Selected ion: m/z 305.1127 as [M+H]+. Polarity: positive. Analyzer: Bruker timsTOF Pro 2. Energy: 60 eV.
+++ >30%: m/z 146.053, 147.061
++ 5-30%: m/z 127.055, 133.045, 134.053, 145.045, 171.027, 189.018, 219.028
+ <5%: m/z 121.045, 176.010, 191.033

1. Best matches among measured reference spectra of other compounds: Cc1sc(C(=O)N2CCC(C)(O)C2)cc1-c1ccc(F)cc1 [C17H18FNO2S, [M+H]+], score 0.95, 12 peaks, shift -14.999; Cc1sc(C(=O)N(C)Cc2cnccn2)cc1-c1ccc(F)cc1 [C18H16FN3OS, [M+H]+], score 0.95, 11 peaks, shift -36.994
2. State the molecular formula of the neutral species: C16H17FN2OS
3. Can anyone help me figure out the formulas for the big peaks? 219.028 C12H8FOS+; 191.033 C11H8FS+; 189.018 C11H6FS+; 176.010 C10H5FS+
4. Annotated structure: Cc1sc(C(=O)N2CCC(N)C2)cc1-c1ccc(F)cc1
